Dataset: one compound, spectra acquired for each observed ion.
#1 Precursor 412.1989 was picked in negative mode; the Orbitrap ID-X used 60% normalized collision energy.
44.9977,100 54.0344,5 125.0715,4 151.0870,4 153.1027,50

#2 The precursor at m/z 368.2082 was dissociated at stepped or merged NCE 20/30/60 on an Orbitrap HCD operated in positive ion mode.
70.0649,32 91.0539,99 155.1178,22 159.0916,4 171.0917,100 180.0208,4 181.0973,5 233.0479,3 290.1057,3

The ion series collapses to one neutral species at 367.2007 from 412.1989 as [M+HCOO]-; 367.2009 from 368.2082 as [M+H]+.
1. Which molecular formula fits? C20H25N5O2
2. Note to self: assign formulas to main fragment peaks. from the [M+HCOO]- precursor, 153.1027 C8H13N2O-; 151.0870 C8H11N2O-; 125.0715 C6H9N2O-; 54.0344 C3H4N-
3. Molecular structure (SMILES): O=C(NC1CC1)C1CCCN1C(=O)NCc1cnn(Cc2ccccc2)c1
4. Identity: N1-[(1-benzyl-1H-pyrazol-4-yl)methyl]-N2-cyclopropylpyrrolidine-1,2-dicarboxamide
